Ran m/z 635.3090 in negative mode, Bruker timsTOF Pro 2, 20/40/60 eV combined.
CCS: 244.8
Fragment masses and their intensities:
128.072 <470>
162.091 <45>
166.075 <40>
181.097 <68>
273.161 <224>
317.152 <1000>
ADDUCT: [2M-H]-
NEUTRAL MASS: 318.1580
PRECURSOR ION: C34H43N4O8-
FRAGMENTS: 317.152 C17H21N2O4-, 273.161 C16H21N2O2-, 181.097 C9H13N2O2-, 162.091 C10H12NO-, 128.072 C6H10NO2-
FORMULA: C17H22N2O4
RDBE: 8
GROUPS: carboxylic acid; amide; benzene ring; piperidine
SMILES: Cc1ccc(C(=O)N(C)CC(=O)N2CCCC(C(=O)O)C2)cc1
NAME: 1-{2-[N-methyl-1-(4-methylphenyl)formamido]acetyl}piperidine-3-carboxylic acid
